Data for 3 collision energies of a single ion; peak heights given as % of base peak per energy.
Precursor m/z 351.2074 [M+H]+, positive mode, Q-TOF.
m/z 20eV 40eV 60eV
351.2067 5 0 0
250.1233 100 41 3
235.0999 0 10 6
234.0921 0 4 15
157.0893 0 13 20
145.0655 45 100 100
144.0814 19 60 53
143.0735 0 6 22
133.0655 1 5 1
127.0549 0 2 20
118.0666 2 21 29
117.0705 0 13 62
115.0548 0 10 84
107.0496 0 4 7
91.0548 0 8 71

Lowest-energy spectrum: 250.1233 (C17H16NO+) on top. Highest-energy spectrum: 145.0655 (C10H9O+) on top.
For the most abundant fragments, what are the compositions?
250.1233 C17H16NO+, 234.0921 C16H12NO+, 157.0893 C11H11N+, 145.0655 C10H9O+, 144.0814 C10H10N+, 143.0735 C10H9N+, 127.0549 C10H7+, 118.0666 C8H8N+
What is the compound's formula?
C22H26N2O2
SMILES:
OC1CCN(Cc2ccccc2NCC2=Cc3ccccc3OC2)CC1
